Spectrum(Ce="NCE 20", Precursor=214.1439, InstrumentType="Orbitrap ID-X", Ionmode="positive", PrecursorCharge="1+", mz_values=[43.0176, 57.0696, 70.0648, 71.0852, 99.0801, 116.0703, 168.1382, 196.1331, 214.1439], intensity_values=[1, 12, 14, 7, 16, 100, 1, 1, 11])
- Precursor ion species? [M+H]+
- Elemental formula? C11H19NO3
- Structure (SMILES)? CC(C)(C)CC(=O)N1CCCC1C(=O)O
